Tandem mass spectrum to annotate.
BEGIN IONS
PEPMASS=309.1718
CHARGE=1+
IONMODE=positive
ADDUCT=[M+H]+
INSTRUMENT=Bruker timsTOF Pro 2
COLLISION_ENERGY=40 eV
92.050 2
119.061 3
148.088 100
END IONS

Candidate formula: C18H20N4O. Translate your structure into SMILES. O=C(CCN1CCc2cncnc2C1)N1CCc2ccccc21. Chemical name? 1-(2,3-dihydro-1H-indol-1-yl)-3-{5H,6H,7H,8H-pyrido[3,4-d]pyrimidin-7-yl}propan-1-one.
